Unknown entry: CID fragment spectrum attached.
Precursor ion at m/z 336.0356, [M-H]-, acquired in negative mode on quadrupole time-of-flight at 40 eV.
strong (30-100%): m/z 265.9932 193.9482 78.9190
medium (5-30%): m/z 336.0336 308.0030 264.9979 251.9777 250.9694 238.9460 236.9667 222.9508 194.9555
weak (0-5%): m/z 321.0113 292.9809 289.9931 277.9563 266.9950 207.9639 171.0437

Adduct [M-H]- -> M = 336.0356 + 1.0073 = 337.0429 Da
Elemental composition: C14H16BrN3O2, +0.9 ppm, RDBE 8.
How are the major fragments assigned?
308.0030 C12H11BrN3O2-, loss of ethylene (C2H4)
265.9932 C10H9BrN3O-, loss of C4H6O
251.9777 C9H7BrN3O-, loss of C5H8O
193.9482 C7H3BrN2-, loss of C7H12NO2
78.9190 Br-, loss of C14H15N3O2; bromide
The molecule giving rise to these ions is CN(CC1(O)CCC1)C(=O)c1cc(Br)cc2[nH]cnc12 (C14H16BrN3O2).
